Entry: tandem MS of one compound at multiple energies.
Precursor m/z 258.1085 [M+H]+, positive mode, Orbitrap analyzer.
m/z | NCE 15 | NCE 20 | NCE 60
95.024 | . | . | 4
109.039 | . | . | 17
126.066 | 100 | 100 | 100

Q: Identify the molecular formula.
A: C10H15N3O5
Q: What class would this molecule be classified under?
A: Nucleosides, nucleotides, and analogues / Pyrimidine nucleosides
Q: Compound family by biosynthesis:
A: Carbohydrates / Nucleosides / Pyrimidine nucleos(t)ides
Q: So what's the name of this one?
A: 3-Methylcytidine
Q: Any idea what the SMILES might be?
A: Cn1c(=N)ccn(C2OC(CO)C(O)C2O)c1=O
Q: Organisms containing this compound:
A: Geodia barretti
